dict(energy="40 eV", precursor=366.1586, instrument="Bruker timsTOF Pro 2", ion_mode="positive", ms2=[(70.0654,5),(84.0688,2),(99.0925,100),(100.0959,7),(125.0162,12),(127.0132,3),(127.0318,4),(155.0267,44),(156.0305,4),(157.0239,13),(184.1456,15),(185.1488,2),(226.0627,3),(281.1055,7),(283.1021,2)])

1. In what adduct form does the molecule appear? [M+H]+
2. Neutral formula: C18H24ClN3O3
3. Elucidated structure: COc1ccc(Cl)cc1CC(=O)N1CCN(CC(=O)NC2CC2)CC1
